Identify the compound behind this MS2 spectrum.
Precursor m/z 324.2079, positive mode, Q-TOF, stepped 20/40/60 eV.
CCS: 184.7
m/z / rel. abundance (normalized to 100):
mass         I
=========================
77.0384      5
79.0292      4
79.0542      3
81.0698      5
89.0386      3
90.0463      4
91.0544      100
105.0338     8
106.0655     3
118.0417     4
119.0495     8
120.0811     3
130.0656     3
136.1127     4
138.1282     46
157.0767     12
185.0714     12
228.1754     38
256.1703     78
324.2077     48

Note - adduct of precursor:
[M+H]+
Neutral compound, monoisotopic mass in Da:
323.1998
What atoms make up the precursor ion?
C20H26N3O+
m/z 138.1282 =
C9H16N+
State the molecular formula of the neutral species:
C20H25N3O
Equivalents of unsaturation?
10
Detected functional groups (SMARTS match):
amide, benzene ring, piperidine, pyrazole
Can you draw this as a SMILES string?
C1CC2CCCCC2N(C(=O)c2ccc(Cn3cccn3)cc2)C1
